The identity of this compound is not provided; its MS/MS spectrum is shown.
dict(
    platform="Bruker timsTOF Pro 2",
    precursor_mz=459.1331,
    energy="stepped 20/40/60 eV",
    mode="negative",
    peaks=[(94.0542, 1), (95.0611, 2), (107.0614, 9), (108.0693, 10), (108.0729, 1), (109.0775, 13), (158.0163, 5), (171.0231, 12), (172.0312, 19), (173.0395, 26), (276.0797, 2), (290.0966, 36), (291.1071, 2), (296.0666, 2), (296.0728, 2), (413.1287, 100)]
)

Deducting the [M+HCOO]- adduct from the precursor gives 459.1331 - 44.9982 = 414.1349 Da.
Mass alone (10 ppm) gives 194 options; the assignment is C20H22N4O4S, error -3.1 ppm, RDBE 12.
Given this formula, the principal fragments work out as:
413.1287 C20H21N4O4S-, loss of formic acid from the adduct (CH2O2)
290.0966 C14H16N3O2S-, loss of C7H7NO4
172.0312 C6H8N2O2S-, loss of C15H15N2O4
171.0231 C6H7N2O2S-, loss of C15H16N2O4
109.0775 C6H9N2-, loss of C15H14N2O6S
108.0693 C6H8N2-, loss of C15H15N2O6S
107.0614 C6H7N2-, loss of C15H16N2O6S
Portions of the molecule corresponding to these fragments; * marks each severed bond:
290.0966 *Cn1nc(C)c(S(=O)(=O)N2CCc3ccccc32)c1C
172.0312 *Cn1nc(C)c(S(*)(=O)=O)c1C
171.0231 *Cn1nc(C)c(S(*)(=O)=O)c1C
109.0775 *Cn1nc(C)c(*)c1C
All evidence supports C20H22N4O4S with the connectivity Cc1nn(CC(=O)NCc2ccco2)c(C)c1S(=O)(=O)N1CCc2ccccc21.
